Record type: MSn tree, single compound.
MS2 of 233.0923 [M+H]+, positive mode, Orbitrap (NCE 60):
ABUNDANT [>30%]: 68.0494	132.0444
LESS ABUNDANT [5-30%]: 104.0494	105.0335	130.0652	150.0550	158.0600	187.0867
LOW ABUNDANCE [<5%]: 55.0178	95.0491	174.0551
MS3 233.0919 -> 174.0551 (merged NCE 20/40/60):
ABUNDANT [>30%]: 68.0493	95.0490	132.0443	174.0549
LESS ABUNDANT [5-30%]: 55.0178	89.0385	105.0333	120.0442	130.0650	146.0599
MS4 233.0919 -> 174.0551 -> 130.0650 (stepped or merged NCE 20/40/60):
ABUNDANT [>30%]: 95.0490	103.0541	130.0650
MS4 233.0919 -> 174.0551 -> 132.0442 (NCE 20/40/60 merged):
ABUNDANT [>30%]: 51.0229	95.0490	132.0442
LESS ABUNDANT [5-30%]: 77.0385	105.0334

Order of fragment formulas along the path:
C12H13N2O3+ -(C2H5NO)-> C10H8NO2+ -(CO2)-> C9H8N+
C12H13N2O3+ -(C2H5NO)-> C10H8NO2+ -(C2H2O)-> C8H6NO+
Formula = C12H12N2O3
Smiles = Cn1c(CCC(=O)O)nc2ccccc2c1=O
